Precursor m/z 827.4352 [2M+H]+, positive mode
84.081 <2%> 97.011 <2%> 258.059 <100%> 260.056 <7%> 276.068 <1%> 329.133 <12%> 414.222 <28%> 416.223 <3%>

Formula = C23H31N3O2S
Diagnostic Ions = 84.081 = tetrahydropyridinium (piperidine type)
Groups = amide; tertiary amine; benzene ring; piperidine; thiophene
Smiles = CCC(C)NC(=O)c1cccc(CNC(=O)c2ccc(CN3CCCCC3)s2)c1
Instrument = Bruker timsTOF Pro 2
Collision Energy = 60 eV
Ccs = 287.0
